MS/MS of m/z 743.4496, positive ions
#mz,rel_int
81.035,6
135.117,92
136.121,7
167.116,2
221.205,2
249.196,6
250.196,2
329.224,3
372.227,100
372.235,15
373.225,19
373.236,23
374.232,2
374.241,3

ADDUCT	[2M+H]+
NEUTRAL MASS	371.2209
FORMULA	C21H29N3O3
PRECURSOR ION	C42H59N6O6+
FRAGMENTS	372.227 C21H30N3O3+; 249.196 C15H25N2O+; 135.117 C10H15+; 81.035 C5H5O+
SMILES	O=C(NCc1ccco1)N1CCN(C(=O)C23CC4CC(CC(C4)C2)C3)CC1
INSTRUMENT	Bruker timsTOF Pro 2
COLLISION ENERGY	stepped 20/40/60 eV
CCS	275.1
